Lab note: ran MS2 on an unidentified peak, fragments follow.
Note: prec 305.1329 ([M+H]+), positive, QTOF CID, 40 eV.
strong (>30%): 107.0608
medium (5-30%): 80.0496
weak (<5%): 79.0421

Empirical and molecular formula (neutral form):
C16H20N2O2S
Library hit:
4-tert-butyl-N-[(pyridin-4-yl)methyl]benzene-1-sulfonamide
Q: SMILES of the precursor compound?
c1cnccc1CNS(=O)(=O)c1ccc(C(C)(C)C)cc1
